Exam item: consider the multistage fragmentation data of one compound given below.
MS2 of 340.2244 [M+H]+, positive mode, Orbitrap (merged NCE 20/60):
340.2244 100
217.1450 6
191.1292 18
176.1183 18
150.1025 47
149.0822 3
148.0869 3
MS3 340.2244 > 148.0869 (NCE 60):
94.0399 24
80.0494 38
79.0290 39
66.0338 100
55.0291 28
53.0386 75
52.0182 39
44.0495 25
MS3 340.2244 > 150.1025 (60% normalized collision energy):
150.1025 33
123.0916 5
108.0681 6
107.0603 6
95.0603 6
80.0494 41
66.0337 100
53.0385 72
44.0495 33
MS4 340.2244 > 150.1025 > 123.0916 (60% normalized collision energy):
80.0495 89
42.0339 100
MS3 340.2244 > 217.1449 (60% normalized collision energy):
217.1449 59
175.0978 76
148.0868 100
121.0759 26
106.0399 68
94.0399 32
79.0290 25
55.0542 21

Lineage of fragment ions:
C18H26N7+ -(C10H16N4)-> C8H10N3+
C18H26N7+ -(C10H14N4)-> C8H12N3+ -(CHN)-> C7H11N2+
C18H26N7+ -(C6H9N3)-> C12H17N4+
Q: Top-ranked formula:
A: C18H25N7
Q: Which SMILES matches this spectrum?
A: Cc1ncnc(N2CCN(c3ccnc(N4CCCC4)n3)CC2)c1C
